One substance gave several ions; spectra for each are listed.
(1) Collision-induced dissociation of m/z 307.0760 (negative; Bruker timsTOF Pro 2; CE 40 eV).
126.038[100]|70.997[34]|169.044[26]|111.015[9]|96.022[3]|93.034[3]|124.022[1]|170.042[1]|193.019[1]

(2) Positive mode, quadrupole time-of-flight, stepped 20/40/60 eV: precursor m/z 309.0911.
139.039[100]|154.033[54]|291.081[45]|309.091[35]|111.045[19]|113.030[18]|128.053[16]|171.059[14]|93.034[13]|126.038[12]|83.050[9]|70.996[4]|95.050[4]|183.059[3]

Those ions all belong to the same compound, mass 308.0833 from 307.0760 as [M-H]-, 308.0838 from 309.0911 as [M+H]+.
{"formula": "C14H16N2O4S", "fragments": "from the [M-H]- precursor, 169.044 C7H9N2OS-, 126.038 C6H8NS-, 111.015 C5H5NS-", "smiles": "CCc1nc(C)c(C(=O)NCc2cc(C)c(C(=O)O)o2)s1"}
